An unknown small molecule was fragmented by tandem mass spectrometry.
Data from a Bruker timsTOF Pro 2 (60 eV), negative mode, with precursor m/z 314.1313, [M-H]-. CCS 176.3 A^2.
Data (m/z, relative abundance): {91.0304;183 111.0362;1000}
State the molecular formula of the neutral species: C17H18FN3O2
Detected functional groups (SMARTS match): urea; benzene ring; pyridine; aryl fluoride
Any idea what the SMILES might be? O=C(NCc1ccccc1OC1CCC1)Nc1ccncc1F
